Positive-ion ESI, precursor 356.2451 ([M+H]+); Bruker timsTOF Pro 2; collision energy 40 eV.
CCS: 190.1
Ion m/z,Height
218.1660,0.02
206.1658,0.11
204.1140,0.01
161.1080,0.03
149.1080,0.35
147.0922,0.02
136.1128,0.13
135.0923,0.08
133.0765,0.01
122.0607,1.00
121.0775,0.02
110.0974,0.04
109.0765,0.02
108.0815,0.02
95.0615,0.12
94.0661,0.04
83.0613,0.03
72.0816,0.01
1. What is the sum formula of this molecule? C20H29N5O
2. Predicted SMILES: Cc1ccc(C(=O)NCC2CCCN(C3CC3)C2c2ccnn2C)n1C
